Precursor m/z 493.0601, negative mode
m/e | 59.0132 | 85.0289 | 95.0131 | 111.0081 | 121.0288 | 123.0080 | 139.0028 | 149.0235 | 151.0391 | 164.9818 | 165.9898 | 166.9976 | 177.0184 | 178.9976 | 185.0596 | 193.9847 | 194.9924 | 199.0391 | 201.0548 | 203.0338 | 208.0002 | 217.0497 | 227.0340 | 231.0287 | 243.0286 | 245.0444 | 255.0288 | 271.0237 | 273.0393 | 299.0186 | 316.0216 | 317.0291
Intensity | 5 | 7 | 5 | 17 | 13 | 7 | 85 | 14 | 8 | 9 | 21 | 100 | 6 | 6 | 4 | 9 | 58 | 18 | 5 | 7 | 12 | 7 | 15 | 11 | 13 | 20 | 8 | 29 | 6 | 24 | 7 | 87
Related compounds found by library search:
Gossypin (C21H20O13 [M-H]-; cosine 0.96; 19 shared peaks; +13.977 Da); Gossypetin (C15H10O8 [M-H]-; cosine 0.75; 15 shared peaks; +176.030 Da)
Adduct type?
[M-H]-
Formulas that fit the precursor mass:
C19H16F6N4OS2 (+0.8 ppm), C21H17F2N2O8P (-3.4 ppm), C21H18O14 (-4.6 ppm), C25H15FO10 (+5.0 ppm); 292 CHNOPSFCl formulas within 5 ppm
Formula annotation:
C21H18O14
What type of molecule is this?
Flavonoids
Top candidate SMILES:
OC1C(C(=O)O)OC(Oc2c(O)cc(O)c3c(=O)c(O)c(-c4ccc(O)c(O)c4)oc23)C(O)C1O
Name:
Hibifolin
Instrument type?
Orbitrap ID-X
Which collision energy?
60% (normalized)
